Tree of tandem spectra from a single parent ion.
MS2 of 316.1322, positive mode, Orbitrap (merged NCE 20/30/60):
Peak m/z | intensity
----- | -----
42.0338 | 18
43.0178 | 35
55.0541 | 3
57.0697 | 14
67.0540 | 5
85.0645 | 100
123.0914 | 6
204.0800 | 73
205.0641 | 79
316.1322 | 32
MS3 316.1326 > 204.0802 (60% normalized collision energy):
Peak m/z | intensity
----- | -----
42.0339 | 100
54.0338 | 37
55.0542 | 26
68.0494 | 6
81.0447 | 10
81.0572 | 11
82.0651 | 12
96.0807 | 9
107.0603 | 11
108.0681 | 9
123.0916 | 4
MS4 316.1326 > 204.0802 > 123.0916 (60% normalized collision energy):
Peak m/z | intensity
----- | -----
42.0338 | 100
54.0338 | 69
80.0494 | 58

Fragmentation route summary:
C13H22N3O4S+ -(C6H8O2)-> C7H14N3O2S+ -(H3NO2S)-> C7H11N2+
{"adduct": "[M+H]+", "formula": "C13H21N3O4S", "smiles": "CC(C)c1nc(S(=O)(=O)NC(=O)C2OCCC2C)cn1C"}
